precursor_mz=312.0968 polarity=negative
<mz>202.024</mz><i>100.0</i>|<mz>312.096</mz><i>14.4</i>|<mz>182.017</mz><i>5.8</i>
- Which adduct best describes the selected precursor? [M-H]-
- Give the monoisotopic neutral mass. 313.1038
- Candidate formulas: C14H14F3N3O2 (+0.8 ppm), C7H14F3N9S (-1.3 ppm), C16H21ClFNS (-8.5 ppm); 46 CHNOPSFCl formulas within 10 ppm
- Give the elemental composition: C14H14F3N3O2
- Determine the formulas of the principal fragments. 202.024 C7H3F3N3O-, 182.017 C7H2F2N3O-
- Which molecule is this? 3-[5-(2-cyclopropylpropyl)-1,2,4-oxadiazol-3-yl]-6-(trifluoromethyl)-1,2-dihydropyridin-2-one
- Compound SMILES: CC(Cc1nc(-c2ccc(C(F)(F)F)[nH]c2=O)no1)C1CC1
- MS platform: Bruker timsTOF Pro 2
- CE: 20 eV
- Collision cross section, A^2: 172.9
